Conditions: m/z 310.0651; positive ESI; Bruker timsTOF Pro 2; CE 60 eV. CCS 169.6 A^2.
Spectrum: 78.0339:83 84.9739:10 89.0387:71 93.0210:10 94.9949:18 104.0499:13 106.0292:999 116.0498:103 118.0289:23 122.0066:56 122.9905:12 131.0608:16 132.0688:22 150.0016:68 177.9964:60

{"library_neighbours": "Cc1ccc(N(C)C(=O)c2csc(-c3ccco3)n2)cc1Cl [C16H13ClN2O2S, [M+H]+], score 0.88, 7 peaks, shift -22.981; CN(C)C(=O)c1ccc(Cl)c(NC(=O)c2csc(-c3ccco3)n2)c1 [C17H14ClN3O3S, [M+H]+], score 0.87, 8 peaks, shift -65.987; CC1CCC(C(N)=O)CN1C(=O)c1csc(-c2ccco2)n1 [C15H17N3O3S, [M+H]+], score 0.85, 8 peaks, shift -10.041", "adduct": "[M+H]+", "neutral_mass": "309.0572", "candidate_formulas": "C13H12FN3O3S (-1.7 ppm), C16H11N3O2S (+2.0 ppm), C18H9F2NO2 (-7.5 ppm); 65 CHNOPSFCl formulas within 10 ppm", "formula": "C16H11N3O2S", "fragments": "177.9964 C8H4NO2S+; 150.0016 C7H4NOS+; 116.0498 C8H6N+", "smiles": "O=C(Nc1cccc2[nH]ccc12)c1csc(-c2ccco2)n1"}
